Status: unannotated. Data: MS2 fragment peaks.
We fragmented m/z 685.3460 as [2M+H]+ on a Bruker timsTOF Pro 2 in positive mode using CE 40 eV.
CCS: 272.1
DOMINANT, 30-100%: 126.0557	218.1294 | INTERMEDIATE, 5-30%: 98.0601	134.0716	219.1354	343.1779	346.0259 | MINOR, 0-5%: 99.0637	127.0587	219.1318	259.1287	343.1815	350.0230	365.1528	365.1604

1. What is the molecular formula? C18H22N4O3
2. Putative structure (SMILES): c1cc(NC(=O)CNC(=O)C2CC2)ccc1-c1noc(C(C)(C)C)n1
3. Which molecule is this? N-[4-(5-tert-butyl-1,2,4-oxadiazol-3-yl)phenyl]-2-(cyclopropylformamido)acetamide
